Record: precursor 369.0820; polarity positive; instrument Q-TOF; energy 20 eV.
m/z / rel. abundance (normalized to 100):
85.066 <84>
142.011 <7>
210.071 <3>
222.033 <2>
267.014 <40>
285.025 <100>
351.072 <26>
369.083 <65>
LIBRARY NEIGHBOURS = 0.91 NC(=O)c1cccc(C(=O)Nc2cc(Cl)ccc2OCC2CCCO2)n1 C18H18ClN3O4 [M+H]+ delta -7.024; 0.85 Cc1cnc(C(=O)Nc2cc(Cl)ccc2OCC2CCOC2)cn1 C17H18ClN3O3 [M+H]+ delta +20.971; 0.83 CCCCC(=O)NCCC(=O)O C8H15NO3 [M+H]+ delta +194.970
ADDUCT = [M+H]+
FORMULA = C17H15ClF2N2O3
FRAGMENTS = 351.072 C17H14ClF2N2O2+, 285.025 C12H8ClF2N2O2+, 267.014 C12H6ClF2N2O+, 142.011 C6H2F2NO+, 85.066 C5H9O+
GROUPS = amide; benzene ring; pyridine; aryl fluoride; aryl chloride
SMILES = O=C(Nc1cc(Cl)ccc1OCC1CCCO1)c1ncc(F)cc1F
NAME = N-{5-chloro-2-[(oxolan-2-yl)methoxy]phenyl}-3,5-difluoropyridine-2-carboxamide
